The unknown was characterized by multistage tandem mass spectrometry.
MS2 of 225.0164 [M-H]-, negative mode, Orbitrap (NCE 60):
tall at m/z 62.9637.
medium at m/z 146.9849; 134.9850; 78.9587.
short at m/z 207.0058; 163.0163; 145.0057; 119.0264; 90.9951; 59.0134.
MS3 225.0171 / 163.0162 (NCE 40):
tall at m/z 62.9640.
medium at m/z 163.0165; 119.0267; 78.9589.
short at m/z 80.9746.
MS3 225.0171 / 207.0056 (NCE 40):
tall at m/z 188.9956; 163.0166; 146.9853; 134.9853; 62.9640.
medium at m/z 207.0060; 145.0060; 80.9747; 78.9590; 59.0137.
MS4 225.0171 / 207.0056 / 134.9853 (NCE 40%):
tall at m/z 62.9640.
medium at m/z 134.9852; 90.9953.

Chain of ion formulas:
C6H10O7P-, minus CH2O3 gives C5H8O4P-
C6H10O7P-, minus H2O gives C6H8O6P-, minus C3H4O2 gives C3H4O4P-
Formula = C6H11O7P
Smiles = O=C(O)CCC(CP(=O)(O)O)C(=O)O
